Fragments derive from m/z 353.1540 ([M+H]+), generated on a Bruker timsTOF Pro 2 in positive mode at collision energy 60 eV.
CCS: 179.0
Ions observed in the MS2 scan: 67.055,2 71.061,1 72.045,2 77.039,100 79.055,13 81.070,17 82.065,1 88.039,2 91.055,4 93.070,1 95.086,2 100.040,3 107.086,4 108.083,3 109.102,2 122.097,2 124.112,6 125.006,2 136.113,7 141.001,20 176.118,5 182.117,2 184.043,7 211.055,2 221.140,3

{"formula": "C17H24N2O4S", "smiles": "O=C(O)C1CC2CCCCC2N1CCNS(=O)(=O)c1ccccc1"}
